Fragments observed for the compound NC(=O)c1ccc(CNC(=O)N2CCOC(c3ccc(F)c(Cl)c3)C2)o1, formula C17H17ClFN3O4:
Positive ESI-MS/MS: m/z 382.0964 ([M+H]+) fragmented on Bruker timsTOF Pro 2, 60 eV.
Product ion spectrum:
Strong: m/z 79.0179 [C5H3O+]	81.0334 [C5H5O+]	96.0448 [C5H6NO+]	124.0395 [C6H6NO2+]	136.0557 [C8H7FN+]	137.0643 [C8H8FN+]	143.0066 [C7H5ClF+]	146.0535	148.0567 [C9H7FN+]	171.0252
Medium: m/z 121.0446 [C8H6F+]	134.0532 [C9H7F+]	135.0486 [C8H6FN+]	150.0201	162.0711 [C10H9FN+]	163.0797 [C10H10FN+]
